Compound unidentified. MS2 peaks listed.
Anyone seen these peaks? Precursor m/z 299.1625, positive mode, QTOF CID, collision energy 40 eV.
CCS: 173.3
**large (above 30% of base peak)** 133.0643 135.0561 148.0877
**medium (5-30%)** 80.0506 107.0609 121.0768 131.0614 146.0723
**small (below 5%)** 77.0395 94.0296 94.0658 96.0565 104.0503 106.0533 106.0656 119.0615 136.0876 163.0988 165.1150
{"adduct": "[M+H]+", "formula": "C15H18N6O", "groups": "amide, pyrrolidine, pyrimidine", "smiles": "Cc1ncc(C(=O)N2CCCC2c2ccc(N)nn2)c(C)n1"}
